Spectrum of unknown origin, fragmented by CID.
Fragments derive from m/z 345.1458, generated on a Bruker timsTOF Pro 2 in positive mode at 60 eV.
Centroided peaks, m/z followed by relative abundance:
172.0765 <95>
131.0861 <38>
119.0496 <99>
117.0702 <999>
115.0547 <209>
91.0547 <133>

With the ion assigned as [M+H]+, the free molecule has mass 345.1458 - 1.0073 = 344.1385.
Filtering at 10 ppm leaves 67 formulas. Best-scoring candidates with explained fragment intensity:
C19H16N6O -0.1 ppm, 100%
C11H20N8O3S +1.8 ppm, 100%
C18H20N2O5 +3.8 ppm, 100%
No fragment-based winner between C18H20N2O5 and C19H16N6O; C18H20N2O5 is assigned (+3.8 ppm, RDBE 10).
Top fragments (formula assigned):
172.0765 C11H10NO+, loss of C7H11NO4
91.0547 C7H7+, loss of C11H14N2O5
Product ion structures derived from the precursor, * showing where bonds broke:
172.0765 *Cc1ncc(-c2ccc(C)cc2)o1
91.0547 *c1ccc(C)cc1
Answer: 4-{3-[5-(4-methylphenyl)-1,3-oxazol-2-yl]propanoyl}morpholine-3-carboxylic acid; C18H20N2O5; Cc1ccc(-c2cnc(CCC(=O)N3CCOCC3C(=O)O)o2)cc1
